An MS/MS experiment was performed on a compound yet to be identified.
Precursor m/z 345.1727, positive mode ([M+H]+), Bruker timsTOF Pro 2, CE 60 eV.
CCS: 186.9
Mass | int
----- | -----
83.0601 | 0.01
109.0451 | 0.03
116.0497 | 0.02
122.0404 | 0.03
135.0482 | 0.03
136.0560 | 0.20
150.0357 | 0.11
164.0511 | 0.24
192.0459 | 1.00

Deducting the [M+H]+ adduct from the precursor gives 345.1727 - 1.0073 = 344.1654 Da.
At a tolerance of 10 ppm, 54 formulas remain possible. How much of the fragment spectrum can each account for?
C10H23ClF2N8O +0.8 ppm, 61%
C17H28O5S -0.9 ppm, 73%
C18H21FN4O2 +1.7 ppm, 99%
C11H29N4O4PS +2.1 ppm, 73%
C14H29FO6S -4.3 ppm, 73%
In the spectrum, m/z 109.0451 is attributed to C7H6F+ from C18H21FN4O2, which C17H28O5S cannot reproduce.
Most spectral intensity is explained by C18H21FN4O2; it sits at +1.7 ppm with RDBE 10.
Can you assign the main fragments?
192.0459 C10H7FNO2+, loss of C8H15N3
164.0511 C9H7FNO+, loss of C9H15N3O
150.0357 C8H5FNO+, loss of C10H17N3O
136.0560 C8H7FN+, loss of C10H15N3O2
135.0482 C8H6FN+, loss of C10H16N3O2
Identified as Cc1nccn1CC(C)CNC(=O)c1cc2c(cc1F)NC(=O)CC2 (molecular formula C18H21FN4O2).
Note: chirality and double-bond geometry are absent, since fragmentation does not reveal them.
